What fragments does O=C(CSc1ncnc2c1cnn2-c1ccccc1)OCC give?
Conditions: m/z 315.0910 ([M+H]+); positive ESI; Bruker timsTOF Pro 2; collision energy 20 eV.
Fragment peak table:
mz: 241.055, 269.050, 287.061, 315.092
Rel. Int.: 25, 100, 9, 86
assignment: C12H9N4S+, C13H9N4OS+, C13H11N4O2S+, C15H15N4O2S+
